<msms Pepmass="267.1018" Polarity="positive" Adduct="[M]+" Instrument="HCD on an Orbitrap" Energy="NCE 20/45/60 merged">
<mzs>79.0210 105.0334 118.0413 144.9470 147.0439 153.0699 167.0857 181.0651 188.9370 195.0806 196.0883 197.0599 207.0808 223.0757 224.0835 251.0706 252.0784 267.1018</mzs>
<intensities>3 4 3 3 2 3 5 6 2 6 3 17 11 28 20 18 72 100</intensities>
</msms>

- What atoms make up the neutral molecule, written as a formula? C17H15O3+
- Identify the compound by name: Dracorhodin
- 2D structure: COc1c(C)c(O)cc2[o+]c(-c3ccccc3)ccc12
